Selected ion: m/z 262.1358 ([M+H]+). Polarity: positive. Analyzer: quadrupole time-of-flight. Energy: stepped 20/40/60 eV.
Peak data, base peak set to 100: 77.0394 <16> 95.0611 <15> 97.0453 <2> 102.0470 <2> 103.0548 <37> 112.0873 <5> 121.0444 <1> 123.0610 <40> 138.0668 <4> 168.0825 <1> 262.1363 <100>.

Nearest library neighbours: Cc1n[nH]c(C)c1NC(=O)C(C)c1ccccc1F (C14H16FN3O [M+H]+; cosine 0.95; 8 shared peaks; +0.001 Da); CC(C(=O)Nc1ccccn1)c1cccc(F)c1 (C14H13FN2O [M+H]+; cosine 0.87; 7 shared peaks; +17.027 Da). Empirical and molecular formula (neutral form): C14H16FN3O. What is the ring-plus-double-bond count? 8. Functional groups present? amide; benzene ring; pyrazole; aryl fluoride. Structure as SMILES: Cc1n[nH]c(C)c1NC(=O)C(C)c1cccc(F)c1.
